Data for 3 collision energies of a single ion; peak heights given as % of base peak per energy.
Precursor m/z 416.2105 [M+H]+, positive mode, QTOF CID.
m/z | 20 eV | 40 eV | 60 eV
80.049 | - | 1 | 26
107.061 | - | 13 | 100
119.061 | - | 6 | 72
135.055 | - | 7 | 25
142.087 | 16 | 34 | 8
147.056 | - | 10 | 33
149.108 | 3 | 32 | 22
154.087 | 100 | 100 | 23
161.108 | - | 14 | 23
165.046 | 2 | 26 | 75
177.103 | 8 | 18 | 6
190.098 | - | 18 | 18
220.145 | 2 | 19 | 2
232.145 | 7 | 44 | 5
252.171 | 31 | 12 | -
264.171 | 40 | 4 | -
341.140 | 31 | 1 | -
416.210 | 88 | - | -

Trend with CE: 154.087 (C8H12NO2+) dominant early, 107.061 (C6H7N2+) dominant late.
Q: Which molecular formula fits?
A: C21H26FN5O3
Q: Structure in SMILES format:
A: COCCN1C(=O)CC(CNc2nc3cc(F)ccc3o2)C1c1cnn(C(C)C)c1
